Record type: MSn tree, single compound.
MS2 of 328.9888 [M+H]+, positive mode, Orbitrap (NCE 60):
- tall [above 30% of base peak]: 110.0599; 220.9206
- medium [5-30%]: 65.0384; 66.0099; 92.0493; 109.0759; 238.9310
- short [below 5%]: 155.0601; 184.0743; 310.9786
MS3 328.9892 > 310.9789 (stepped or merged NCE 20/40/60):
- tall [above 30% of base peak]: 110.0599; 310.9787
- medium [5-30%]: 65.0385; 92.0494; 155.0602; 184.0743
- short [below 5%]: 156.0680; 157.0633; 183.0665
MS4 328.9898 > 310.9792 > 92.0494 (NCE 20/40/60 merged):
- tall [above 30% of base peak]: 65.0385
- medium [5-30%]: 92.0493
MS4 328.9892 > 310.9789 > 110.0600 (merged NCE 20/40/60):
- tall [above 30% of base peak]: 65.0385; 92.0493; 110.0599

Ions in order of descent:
C10H10IN4O+ -(H2O)-> C10H8IN4+ -(C4H2IN3)-> C6H6N+
formula: C10H9IN4O
smiles: O=C(NCc1ccccn1)c1[nH]ncc1I
